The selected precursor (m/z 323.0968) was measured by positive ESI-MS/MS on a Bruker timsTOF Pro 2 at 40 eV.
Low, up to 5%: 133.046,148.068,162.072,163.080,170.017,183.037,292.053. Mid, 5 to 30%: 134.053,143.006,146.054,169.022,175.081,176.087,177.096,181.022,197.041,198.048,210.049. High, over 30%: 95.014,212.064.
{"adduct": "[M+H]+", "formula": "C16H16ClFN2O2", "fragments": "212.064 C11H12ClFN+; 210.049 C11H10ClFN+; 95.014 C5H3O2+", "smiles": "CN1CCC(NC(=O)c2ccco2)C1c1ccc(Cl)c(F)c1"}
